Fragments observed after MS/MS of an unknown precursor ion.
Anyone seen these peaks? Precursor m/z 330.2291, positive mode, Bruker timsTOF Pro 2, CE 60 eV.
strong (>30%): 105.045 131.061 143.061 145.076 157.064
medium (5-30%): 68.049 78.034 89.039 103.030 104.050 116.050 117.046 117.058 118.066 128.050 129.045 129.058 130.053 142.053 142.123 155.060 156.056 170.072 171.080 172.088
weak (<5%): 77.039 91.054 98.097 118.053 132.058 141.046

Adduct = [M+H]+
Precursor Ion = C18H28N5O+
Fragments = 172.088 C10H10N3+, 156.056 C9H6N3+, 155.060 C10H7N2+, 145.076 C9H9N2+, 143.061 C9H7N2+, 142.053 C9H6N2+, 131.061 C8H7N2+, 105.045 C6H5N2+
Formula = C18H27N5O
Rdbe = 8
Groups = alcohol, secondary amine, tertiary amine, pyridine, piperidine, pyrazole
Smiles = Cn1cc(CNCC2CCN(CCO)CC2)c(-c2cccnc2)n1
